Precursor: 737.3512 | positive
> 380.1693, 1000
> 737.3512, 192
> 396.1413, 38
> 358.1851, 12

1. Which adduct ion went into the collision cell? [2M+Na]+
2. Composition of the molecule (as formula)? C18H23N5O3
3. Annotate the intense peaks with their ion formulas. 380.1693 C18H23N5NaO3+
4. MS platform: Bruker timsTOF Pro 2
5. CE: 20 eV
6. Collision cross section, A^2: 264.9
